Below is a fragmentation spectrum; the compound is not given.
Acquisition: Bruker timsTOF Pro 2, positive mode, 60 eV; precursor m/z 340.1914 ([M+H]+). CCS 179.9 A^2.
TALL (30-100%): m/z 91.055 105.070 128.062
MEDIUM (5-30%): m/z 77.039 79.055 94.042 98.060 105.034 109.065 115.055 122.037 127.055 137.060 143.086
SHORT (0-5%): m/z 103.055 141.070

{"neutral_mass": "339.1834", "fragments": "128.062 C10H8+; 105.070 C8H9+; 91.055 C7H7+", "diagnostic_ions": "91.055 = benzyl/tropylium, 77.039 = phenyl", "formula": "C21H25NO3", "groups": "amide; methoxy; benzene ring", "smiles": "COc1cccc2c1OCCN(C(=O)CCC(C)c1ccccc1)C2", "name": "1-(9-methoxy-2,3,4,5-tetrahydro-1,4-benzoxazepin-4-yl)-4-phenylpentan-1-one"}
